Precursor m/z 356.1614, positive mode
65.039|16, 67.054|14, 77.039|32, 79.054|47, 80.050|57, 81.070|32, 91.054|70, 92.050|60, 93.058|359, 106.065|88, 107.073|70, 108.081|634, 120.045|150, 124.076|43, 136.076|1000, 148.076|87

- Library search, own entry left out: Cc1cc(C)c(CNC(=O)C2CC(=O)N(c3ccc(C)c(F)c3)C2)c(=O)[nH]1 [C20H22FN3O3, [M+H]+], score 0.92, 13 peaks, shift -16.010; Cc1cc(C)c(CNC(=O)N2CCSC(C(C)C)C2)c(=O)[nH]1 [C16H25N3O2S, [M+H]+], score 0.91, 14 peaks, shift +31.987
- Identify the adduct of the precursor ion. [M+H]+
- Formula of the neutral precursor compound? C19H21N3O4
- Which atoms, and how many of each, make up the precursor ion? C19H22N3O4+
- Top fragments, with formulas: 148.076 C9H10NO+, 136.076 C8H10NO+, 120.045 C7H6NO+, 108.081 C7H10N+, 107.073 C7H9N+, 106.065 C7H8N+, 93.058 C6H7N+, 91.054 C7H7+
- From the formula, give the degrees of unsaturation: 11
- Assigned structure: Cc1cc(C)c(CNC(=O)CN2C(=O)C(C)Oc3ccccc32)c(=O)[nH]1
- Instrument: Bruker timsTOF Pro 2
- Energy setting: 60 eV
- Collision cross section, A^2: 183.5
